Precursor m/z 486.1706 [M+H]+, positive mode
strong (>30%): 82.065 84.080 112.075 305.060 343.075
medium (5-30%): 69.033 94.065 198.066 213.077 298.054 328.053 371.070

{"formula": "C24H25ClFN5O3", "precursor_ion": "C24H26ClFN5O3+", "rdbe": "14", "class": "Diazanaphthalenes / Benzodiazines", "groups": "amide; tertiary amine; aniline nitrogen; benzene ring; pyrimidine; aryl fluoride; aryl chloride", "smiles": "CN(C)CC=CC(=O)Nc1cc2c(Nc3ccc(F)c(Cl)c3)ncnc2cc1OC1CCOC1", "name": "Afatinib", "instrument": "Orbitrap ID-X", "collision_energy": "NCE 60"}
